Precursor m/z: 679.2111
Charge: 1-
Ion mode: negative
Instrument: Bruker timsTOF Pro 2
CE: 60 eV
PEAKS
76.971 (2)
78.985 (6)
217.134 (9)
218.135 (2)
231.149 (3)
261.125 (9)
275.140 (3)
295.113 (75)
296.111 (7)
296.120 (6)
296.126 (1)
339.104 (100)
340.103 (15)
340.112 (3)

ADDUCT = [2M-H]-
NEUTRAL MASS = 340.1093
FORMULA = C15H20N2O5S
FRAGMENTS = 261.125 C14H17N2O3-, 217.134 C13H17N2O-, 78.985 CH3O2S-
GROUPS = carboxylic acid; amide; aniline nitrogen; sulfonamide; benzene ring; piperidine
SMILES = Cc1ccc(C(=O)N2CCCC(C(=O)O)C2)cc1NS(C)(=O)=O
